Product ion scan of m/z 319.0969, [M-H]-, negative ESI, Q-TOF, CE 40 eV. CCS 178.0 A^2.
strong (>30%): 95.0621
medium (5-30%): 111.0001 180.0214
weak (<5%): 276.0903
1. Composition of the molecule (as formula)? C15H17ClN4O2
2. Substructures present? amide, benzene ring, pyrazole, aryl chloride
3. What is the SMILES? Cc1c(C(=O)NC(C)(C(N)=O)c2cccc(Cl)c2)cnn1C
